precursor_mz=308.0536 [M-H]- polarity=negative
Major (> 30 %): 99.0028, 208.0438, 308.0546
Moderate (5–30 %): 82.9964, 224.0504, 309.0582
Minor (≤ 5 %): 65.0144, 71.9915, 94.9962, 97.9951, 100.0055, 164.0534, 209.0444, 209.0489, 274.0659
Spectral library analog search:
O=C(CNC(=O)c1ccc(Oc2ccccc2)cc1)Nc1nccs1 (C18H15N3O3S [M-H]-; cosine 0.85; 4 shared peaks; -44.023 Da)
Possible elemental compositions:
C12H15Cl2F2N3 (-0.8 ppm), C13H15N3O2S2 (+1.0 ppm), C6H12F4N5O3P (-1.7 ppm), C8H7F4N7O2 (+3.7 ppm); 66 CHNOPSFCl formulas within 10 ppm
Elemental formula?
C13H15N3O2S2
Ring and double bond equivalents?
8
Structural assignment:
c1ccsc1C(=O)NC(C(=O)Nc1nccs1)C(C)C
Instrument:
Bruker timsTOF Pro 2
CE:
stepped 20/40/60 eV
Collision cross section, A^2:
172.5
